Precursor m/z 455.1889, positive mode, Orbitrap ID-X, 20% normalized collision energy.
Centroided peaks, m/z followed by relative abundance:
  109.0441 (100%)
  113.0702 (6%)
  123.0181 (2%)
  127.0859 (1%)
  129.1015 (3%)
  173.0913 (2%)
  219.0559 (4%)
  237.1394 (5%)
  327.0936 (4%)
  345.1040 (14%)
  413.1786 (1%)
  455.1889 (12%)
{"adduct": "[M+H]+", "formula": "C24H24F2N4O3", "smiles": "CC(=O)N1CCN(C(=O)c2cn(Cc3ccc(F)cc3)nc2OCc2ccc(F)cc2)CC1"}
